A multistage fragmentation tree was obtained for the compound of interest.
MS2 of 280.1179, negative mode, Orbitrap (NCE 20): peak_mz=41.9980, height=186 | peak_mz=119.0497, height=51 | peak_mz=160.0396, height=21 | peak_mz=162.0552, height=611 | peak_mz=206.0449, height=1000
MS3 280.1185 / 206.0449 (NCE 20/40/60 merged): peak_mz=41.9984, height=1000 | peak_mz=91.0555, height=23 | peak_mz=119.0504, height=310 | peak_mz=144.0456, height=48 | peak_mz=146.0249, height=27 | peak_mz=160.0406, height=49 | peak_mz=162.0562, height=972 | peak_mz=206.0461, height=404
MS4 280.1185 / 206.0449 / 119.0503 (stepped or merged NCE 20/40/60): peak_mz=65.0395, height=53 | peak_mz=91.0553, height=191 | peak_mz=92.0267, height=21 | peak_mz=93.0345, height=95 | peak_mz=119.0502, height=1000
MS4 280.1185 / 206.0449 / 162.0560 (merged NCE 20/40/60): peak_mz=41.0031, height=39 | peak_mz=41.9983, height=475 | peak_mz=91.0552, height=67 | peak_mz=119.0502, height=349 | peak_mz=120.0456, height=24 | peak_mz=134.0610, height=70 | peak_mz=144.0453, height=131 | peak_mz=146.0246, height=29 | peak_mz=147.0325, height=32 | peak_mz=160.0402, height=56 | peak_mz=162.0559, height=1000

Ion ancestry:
C14H18NO5-, minus C4H10O gives C10H8NO4-, minus C2HNO3 gives C8H7O-
C14H18NO5-, minus C4H10O gives C10H8NO4-, minus CO2 gives C9H8NO2-
{"adduct": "[M-H]-", "formula": "C14H19NO5", "smiles": "CC(C)(C)OC(=O)NC(CC(=O)O)c1cccc(O)c1"}
